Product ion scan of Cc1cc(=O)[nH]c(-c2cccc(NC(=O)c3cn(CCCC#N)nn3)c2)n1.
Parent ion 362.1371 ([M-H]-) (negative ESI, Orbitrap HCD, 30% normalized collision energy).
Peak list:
peaks:
- [65.9980, 0.174]
- [133.0402, 0.085]
- [199.0745, 0.078]
- [200.0822, 1.000, "C11H10N3O-"]
- [224.0823, 0.154]
- [226.0616, 0.397, "C12H8N3O2-"]
- [266.0804, 0.048]
- [307.1196, 0.084]
